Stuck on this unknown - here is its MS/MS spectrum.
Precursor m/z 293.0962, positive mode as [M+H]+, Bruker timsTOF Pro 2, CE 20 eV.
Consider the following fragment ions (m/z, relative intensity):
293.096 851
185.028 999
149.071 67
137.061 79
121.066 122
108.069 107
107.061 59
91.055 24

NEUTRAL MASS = 292.0882
FRAGMENTS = 185.028 C8H9O3S+; 121.066 C8H9O+; 108.069 C6H8N2+
FORMULA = C14H16N2O3S
RDBE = 8
SMILES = n1ccccc1N(C)S(=O)(=O)c1ccc(OC)c(C)c1
